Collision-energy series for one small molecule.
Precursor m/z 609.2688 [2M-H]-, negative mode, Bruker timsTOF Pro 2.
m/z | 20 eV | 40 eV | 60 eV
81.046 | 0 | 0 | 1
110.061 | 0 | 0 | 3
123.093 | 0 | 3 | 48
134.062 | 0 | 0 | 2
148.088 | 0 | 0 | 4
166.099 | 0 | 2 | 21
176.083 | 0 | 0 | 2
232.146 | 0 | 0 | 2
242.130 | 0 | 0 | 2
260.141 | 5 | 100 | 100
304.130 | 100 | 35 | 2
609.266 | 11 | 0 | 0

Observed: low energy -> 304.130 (C15H18N3O4-) base peak; high energy -> 260.141 (C14H18N3O2-) base peak.
Formula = C15H19N3O4
Smiles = c1c(CNC(=O)c2cc(C(C)(C)C)n[nH]2)oc(C(=O)O)c1C
